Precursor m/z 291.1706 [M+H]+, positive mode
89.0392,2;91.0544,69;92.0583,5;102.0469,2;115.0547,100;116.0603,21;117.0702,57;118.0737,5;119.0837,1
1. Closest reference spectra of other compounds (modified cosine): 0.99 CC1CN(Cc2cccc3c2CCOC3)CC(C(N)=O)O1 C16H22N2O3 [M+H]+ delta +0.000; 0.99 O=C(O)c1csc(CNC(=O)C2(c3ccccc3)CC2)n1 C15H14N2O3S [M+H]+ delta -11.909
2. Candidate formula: C16H22N2O3
3. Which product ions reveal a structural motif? 91.0544 = benzyl/tropylium
4. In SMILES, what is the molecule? CNC(=O)C1CN(Cc2cccc3c2CCOC3)CCO1
5. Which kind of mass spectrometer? Bruker timsTOF Pro 2
6. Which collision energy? 60 eV
7. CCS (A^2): 171.6
